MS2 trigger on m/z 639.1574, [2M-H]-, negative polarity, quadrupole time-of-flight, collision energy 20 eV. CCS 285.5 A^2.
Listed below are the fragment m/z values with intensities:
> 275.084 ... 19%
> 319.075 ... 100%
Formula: C15H16N2O4S
Fragments: 319.075 C15H15N2O4S-
Rdbe: 9
